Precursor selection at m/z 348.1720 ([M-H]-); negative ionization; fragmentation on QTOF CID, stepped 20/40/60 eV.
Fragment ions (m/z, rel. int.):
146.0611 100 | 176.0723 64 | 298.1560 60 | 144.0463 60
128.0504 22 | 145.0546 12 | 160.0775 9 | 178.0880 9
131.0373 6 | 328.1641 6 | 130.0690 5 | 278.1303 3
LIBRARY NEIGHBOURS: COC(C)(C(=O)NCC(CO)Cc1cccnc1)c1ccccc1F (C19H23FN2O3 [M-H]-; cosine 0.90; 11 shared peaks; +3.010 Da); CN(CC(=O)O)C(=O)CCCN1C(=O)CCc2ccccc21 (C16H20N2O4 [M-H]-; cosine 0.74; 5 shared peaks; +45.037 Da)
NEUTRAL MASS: 349.1802
FORMULA: C18H24FN3O3
PRECURSOR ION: C18H23FN3O3-
FRAGMENTS: 328.1641 C18H22N3O3-, 298.1560 C17H20N3O2-, 278.1303 C17H16N3O-, 146.0611 C9H8NO-, 128.0504 C9H6N-
SMILES: C(C)(OC)(C(=O)NCC(CO)Cc1cnn(C)c1)c1ccccc1F
